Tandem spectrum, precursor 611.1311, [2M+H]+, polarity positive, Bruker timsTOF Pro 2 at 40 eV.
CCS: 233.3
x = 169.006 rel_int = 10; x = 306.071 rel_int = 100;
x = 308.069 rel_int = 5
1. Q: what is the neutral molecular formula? C13H14ClF2NO3
2. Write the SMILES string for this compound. COc1ccc(C(=O)N2CCC(O)(C(F)F)C2)c(Cl)c1
3. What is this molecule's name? 1-(2-chloro-4-methoxybenzoyl)-3-(difluoromethyl)pyrrolidin-3-ol
